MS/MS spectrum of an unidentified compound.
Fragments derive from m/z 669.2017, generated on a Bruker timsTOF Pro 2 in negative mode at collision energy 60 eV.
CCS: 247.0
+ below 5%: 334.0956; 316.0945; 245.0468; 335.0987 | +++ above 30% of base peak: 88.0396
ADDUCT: [2M-H]-
FORMULA: C16H18ClN3O3
SMILES: n1(-c2ccc(Cl)cc2)nc(C)c(CC(=O)NC(C)C(=O)O)c1C
